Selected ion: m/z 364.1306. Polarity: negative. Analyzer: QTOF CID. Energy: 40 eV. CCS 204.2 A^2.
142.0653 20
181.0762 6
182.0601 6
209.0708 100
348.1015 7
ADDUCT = [M-H]-
FORMULA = C20H19N3O4
GROUPS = carboxylic acid, amide, benzene ring, pyrrolidine, furan, pyrazole
SMILES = CC1(C(=O)O)CCN(C(=O)c2cc(-c3ccco3)nn2-c2ccccc2)C1
